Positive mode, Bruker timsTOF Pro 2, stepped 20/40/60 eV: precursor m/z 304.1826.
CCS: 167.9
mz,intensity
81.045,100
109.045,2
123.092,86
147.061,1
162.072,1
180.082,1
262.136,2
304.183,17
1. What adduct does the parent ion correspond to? [M+H]+
2. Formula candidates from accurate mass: C17H22FN3O (+2.1 ppm), C16H27ClFNO (-3.9 ppm), C12H22F5N3 (+6.4 ppm); 16 CHNOPSFCl formulas within 10 ppm
3. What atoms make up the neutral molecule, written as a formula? C17H22FN3O
4. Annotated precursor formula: C17H23FN3O+
5. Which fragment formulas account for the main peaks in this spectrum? 123.092 C7H11N2+; 81.045 C4H5N2+
6. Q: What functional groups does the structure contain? alcohol, tertiary amine, benzene ring, pyrrolidine, pyrazole, aryl fluoride
7. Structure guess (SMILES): CC(C)n1nccc1CN1CC(O)CC1c1ccc(F)cc1
